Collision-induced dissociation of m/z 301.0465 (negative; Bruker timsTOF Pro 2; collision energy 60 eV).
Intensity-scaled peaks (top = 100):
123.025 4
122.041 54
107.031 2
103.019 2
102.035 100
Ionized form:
[M-H]-
Formula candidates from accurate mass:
C12H12F2N2O3S (+0.4 ppm), C11H14ClF3O4 (+1.7 ppm), C13H19O2PS2 (-8.7 ppm); 68 CHNOPSFCl formulas within 10 ppm
What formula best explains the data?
C12H12F2N2O3S
Q: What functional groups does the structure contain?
sulfonamide; benzene ring
2D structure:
O=S(=O)(NCCc1cnoc1)c1ccc(C(F)F)cc1
